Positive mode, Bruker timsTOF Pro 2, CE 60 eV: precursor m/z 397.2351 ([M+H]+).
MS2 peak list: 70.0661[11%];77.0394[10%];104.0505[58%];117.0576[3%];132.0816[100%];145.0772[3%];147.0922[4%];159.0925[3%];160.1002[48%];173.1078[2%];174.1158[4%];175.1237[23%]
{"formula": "C21H28N6O2", "smiles": "Cn1cc(N2CCC(NC(=O)CCN3CCN(c4ccccc4)CC3)C2=O)cn1"}
